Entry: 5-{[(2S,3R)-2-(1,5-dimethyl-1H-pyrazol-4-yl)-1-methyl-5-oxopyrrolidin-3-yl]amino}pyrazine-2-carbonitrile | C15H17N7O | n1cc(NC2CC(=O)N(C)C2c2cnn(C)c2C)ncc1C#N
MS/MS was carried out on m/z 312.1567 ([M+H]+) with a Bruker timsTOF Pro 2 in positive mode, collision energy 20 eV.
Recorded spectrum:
<mz>96.0448 97.0765 157.0513 174.0781 185.0467 188.0939 192.1142 216.0887 253.1205 255.1364 281.1153 312.1578</mz>
<I>5 16 2 3 7 5 13 72 74 11 100 25</I>
<label>"C5H6NO+" "C5H9N2+" "C8H5N4+" "C8H8N5+" "C9H5N4O+" "C9H10N5+" "C10H14N3O+" "C10H10N5O+" "C13H13N6+" "C13H15N6+" "C14H13N6O+" "C15H18N7O+"</label>
Ion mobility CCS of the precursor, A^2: 183.9
